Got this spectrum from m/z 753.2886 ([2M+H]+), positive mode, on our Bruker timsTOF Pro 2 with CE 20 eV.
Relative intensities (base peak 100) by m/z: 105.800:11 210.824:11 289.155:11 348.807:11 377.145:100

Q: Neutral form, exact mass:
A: 376.1399
Q: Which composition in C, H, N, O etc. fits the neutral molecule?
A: C20H19F3N2O2
